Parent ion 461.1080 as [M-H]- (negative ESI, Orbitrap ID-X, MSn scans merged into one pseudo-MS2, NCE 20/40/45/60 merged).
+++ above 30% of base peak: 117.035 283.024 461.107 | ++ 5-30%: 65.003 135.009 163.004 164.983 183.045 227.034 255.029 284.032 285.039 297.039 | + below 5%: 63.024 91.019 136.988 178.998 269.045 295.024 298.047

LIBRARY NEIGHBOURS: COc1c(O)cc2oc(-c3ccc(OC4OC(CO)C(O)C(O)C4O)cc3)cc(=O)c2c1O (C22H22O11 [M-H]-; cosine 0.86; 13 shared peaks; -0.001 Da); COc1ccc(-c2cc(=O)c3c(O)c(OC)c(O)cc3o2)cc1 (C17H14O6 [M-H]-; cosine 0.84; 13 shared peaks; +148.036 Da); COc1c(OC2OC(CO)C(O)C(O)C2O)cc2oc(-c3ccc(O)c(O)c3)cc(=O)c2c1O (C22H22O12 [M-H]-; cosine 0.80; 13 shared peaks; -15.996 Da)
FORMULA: C22H22O11
NP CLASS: Shikimates and Phenylpropanoids > Flavonoids
NAME: Homoplantaginin
SMILES: COc1c(OC2OC(CO)C(O)C(O)C2O)cc2oc(-c3ccc(O)cc3)cc(=O)c2c1O
REPORTED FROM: Salvia rosmarinus, Scutellaria albida and others
